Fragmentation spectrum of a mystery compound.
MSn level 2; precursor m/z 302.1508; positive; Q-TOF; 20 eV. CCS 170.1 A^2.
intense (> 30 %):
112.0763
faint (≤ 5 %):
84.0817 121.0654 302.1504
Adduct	[M+H]+
Neutral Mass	301.1426
Fragments	112.0763 C6H10NO+
Diagnostic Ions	84.0817 = tetrahydropyridinium (piperidine type)
Formula	C16H19N3O3
Smiles	COc1ccccc1Cc1noc(C2CCCC(=O)N2C)n1
